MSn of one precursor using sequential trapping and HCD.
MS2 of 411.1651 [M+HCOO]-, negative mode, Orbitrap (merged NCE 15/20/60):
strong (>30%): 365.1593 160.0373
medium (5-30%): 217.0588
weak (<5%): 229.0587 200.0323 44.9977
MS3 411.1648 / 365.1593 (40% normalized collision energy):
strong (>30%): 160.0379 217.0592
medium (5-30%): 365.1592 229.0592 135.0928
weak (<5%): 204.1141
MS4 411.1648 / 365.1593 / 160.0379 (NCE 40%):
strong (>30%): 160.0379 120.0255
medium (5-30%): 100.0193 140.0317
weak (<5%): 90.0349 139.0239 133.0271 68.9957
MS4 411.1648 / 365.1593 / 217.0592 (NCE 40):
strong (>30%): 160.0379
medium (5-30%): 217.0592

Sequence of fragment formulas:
C19H22F3N4O3-, minus CH2O2 gives C18H20F3N4O-, minus C11H15N3O gives C7H5F3N-
C19H22F3N4O3-, minus CH2O2 gives C18H20F3N4O-, minus C9H12N2 gives C9H8F3N2O-
Formula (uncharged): C18H21F3N4O
Elucidated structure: Cn1nccc1C1CCCN(CC(=O)Nc2cccc(C(F)(F)F)c2)C1
